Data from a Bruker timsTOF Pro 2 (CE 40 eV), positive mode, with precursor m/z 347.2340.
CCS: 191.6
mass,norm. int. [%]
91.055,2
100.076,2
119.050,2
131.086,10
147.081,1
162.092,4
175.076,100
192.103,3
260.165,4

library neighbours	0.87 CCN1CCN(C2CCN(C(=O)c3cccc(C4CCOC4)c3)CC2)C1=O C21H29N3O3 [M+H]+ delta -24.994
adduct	[M+H]+
formula	C20H30N2O3
groups	amide; tertiary amine; benzene ring; morpholine
smiles	CC(C)C(CNC(=O)c1cccc(C2CCOC2)c1)N1CCOCC1
